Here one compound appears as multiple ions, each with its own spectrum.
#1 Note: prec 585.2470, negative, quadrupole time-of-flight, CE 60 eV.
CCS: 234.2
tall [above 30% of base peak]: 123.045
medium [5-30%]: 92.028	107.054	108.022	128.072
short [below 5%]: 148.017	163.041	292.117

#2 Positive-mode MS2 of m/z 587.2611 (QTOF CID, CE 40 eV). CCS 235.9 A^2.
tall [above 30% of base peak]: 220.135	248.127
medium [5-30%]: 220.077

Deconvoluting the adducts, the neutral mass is 293.1271 from 585.2470 as [2M-H]-, 293.1269 from 587.2611 as [2M+H]+.
{"formula": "C15H19NO5", "fragments": "from the [2M+H]+ precursor, 248.127 C14H18NO3+; 220.135 C13H18NO2+", "smiles": "N1(C(=O)COc2cccc(OC)c2)CCCC1(C)C(=O)O", "name": "1-[2-(3-methoxyphenoxy)acetyl]-2-methylpyrrolidine-2-carboxylic acid"}
